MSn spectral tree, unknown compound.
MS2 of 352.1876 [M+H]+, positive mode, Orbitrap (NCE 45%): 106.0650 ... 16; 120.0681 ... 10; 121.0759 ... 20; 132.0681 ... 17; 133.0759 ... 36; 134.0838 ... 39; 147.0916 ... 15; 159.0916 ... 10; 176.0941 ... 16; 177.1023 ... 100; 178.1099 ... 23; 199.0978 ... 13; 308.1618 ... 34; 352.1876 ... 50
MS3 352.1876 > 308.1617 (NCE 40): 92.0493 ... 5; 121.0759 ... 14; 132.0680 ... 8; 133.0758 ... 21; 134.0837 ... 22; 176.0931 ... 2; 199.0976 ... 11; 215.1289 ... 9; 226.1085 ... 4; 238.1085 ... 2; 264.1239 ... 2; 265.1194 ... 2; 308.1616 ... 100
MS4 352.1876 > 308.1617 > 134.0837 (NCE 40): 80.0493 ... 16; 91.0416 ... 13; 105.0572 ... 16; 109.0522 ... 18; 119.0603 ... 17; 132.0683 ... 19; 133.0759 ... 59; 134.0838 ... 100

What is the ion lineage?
C18H22N7O+ -(C2H4O)-> C16H18N7+ -(C8H8N5)-> C8H10N2+
1. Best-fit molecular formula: C18H21N7O
2. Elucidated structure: Cc1cnn(-c2cc(NCc3ccnc(N4CCOCC4)c3)ncn2)c1
